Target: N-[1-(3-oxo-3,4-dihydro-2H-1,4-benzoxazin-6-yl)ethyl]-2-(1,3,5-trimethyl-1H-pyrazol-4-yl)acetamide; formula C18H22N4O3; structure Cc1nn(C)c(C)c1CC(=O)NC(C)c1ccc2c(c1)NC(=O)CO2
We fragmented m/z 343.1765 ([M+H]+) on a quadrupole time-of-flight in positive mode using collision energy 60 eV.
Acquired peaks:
high (30-100%): [91.055	119.050	123.092]
mid (5-30%): [77.039	82.066	103.055	106.066	118.065	120.082	131.050	133.053	148.077	176.071]
low (0-5%): [146.061]
CCS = 185.7
